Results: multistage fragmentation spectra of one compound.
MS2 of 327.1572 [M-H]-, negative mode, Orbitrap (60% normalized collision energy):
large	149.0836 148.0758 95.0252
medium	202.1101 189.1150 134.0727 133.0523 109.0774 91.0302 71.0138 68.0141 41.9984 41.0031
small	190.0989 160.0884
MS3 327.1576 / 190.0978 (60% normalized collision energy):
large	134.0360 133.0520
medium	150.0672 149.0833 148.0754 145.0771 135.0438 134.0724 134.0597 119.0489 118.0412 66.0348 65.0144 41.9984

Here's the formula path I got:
C16H19N6O2-, minus C6H7N3O gives C10H12N3O-
1. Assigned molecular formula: C16H20N6O2
2. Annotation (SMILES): CC(C)c1cc(NC(=O)C2CN(C(C)=O)C2)n(-c2ncccn2)n1
